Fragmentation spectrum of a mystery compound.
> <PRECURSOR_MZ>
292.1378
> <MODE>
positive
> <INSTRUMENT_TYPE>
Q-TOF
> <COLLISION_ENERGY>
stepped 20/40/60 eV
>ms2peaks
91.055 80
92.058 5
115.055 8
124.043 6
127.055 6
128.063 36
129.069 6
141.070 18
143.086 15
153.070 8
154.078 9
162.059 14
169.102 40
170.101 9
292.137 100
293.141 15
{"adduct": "[M+H]+", "formula": "C16H21NO2S", "smiles": "CS(=O)(=O)CCN1C2C=C(c3ccccc3)CC1CC2", "name": "8-(2-methanesulfonylethyl)-3-phenyl-8-azabicyclo[3.2.1]oct-2-ene"}
